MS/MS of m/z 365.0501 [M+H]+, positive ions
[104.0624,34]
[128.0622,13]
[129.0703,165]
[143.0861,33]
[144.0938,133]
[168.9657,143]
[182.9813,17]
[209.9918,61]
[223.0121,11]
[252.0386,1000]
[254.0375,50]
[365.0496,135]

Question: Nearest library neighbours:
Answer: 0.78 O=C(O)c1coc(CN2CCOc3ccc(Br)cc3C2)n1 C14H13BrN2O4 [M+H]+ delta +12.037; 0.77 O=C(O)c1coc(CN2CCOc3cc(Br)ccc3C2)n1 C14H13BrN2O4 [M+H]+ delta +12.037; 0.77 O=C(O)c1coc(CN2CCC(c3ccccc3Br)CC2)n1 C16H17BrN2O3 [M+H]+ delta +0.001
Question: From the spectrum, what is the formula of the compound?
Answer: C16H17BrN2O3
Question: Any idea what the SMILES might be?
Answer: CC1CC(c2ccc(Br)cc2)CN1Cc1nc(C(=O)O)co1
Question: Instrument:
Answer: Bruker timsTOF Pro 2
Question: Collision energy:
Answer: stepped 20/40/60 eV
Question: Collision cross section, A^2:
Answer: 179.1
